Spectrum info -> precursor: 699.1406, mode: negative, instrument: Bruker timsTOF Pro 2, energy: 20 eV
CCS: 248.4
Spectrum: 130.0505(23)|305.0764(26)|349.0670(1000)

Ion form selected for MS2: [2M-H]-. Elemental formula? C16H15FN2O4S. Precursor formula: C32H29F2N4O8S2-. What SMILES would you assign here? O=C(O)C1COCCN1C(=O)Cc1csc(-c2cccc(F)c2)n1.
